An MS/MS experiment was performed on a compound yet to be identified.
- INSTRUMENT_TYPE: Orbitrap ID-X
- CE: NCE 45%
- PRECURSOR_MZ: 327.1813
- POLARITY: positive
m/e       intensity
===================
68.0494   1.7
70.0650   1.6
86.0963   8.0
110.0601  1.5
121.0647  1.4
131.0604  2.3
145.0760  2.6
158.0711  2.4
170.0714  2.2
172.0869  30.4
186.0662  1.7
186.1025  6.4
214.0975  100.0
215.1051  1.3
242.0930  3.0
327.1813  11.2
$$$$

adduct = [M+H]+
neutral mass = 326.1743
precursor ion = C18H23N4O2+
fragments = 214.0975 C12H12N3O+, 172.0869 C10H10N3+, 86.0963 C5H12N+
formula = C18H22N4O2
rdbe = 10
groups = amide, aniline nitrogen, benzene ring, piperidine, morpholine
smiles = O=C(C1CN(c2cnc3ccccc3n2)CCO1)N1CCCCC1
